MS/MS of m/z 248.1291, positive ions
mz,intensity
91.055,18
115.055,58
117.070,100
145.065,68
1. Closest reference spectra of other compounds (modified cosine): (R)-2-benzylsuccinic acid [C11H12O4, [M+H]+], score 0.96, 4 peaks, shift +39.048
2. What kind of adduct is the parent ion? [M+H]+
3. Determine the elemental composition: C14H17NO3
4. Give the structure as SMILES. CC(CNC(=O)c1cccc2c1CCC2)C(=O)O
5. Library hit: 3-[(2,3-dihydro-1H-inden-4-yl)formamido]-2-methylpropanoic acid
6. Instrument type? Bruker timsTOF Pro 2
7. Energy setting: 40 eV
